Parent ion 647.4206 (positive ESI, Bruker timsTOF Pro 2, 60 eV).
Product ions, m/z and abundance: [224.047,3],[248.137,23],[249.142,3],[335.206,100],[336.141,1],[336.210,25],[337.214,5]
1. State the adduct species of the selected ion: [2M+Na]+
2. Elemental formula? C15H28N4O3
3. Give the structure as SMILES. CCN(CC)C(=O)N1CCC(NC(=O)N2CCOCC2)CC1
